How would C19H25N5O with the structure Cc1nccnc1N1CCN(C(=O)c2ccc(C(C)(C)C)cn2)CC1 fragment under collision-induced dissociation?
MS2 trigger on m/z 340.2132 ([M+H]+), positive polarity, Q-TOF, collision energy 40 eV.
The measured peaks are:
134.097:999[C9H12N+] 136.087:312[C7H10N3+] 205.134:310[C12H17N2O+] 162.092:85[C10H12NO+] 161.108:83[C10H13N2+] 152.107:73 297.171:54[C17H21N4O+] 231.150:31[C14H19N2O+] 107.086:27
